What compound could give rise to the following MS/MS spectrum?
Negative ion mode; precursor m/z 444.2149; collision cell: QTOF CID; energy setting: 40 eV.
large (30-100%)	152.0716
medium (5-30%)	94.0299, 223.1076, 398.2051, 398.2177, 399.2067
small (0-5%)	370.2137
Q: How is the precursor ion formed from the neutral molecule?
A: [M+HCOO]-
Q: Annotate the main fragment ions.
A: 398.2051 C22H28N3O4-; 370.2137 C21H28N3O3-; 223.1076 C11H15N2O3-; 152.0716 C8H10NO2-; 94.0299 C5H4NO-
Q: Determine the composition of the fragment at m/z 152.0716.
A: C8H10NO2-
Q: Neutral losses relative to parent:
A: CH2O2 (formic acid from the adduct) to 398.2051
Q: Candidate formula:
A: C22H29N3O4
Q: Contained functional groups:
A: amide, imide, pyridine
Q: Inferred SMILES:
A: CC(C(=O)NCc1cccnc1OC1CCCC1)N1C(=O)C2CCCCC2C1=O
Q: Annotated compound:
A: N-{[2-(cyclopentyloxy)pyridin-3-yl]methyl}-2-(1,3-dioxo-octahydro-1H-isoindol-2-yl)propanamide
